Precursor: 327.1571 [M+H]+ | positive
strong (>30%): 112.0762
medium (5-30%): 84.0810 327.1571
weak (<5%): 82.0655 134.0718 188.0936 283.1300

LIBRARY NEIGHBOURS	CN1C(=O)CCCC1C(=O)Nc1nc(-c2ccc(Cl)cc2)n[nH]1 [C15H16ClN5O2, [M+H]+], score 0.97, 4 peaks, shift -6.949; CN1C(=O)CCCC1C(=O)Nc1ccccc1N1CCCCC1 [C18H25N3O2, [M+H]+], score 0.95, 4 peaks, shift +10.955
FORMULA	C16H18N6O2
DIAGNOSTIC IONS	84.0810 = tetrahydropyridinium (piperidine type)
NAME	6-(3-{5,7-dimethylpyrazolo[1,5-a]pyrimidin-3-yl}-1,2,4-oxadiazol-5-yl)-1-methylpiperidin-2-one
SMILES	c1(-c2noc(C3CCCC(=O)N3C)n2)cnn2c(C)cc(C)nc12
INSTRUMENT	Bruker timsTOF Pro 2
COLLISION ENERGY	20/40/60 eV combined
CCS	170.6
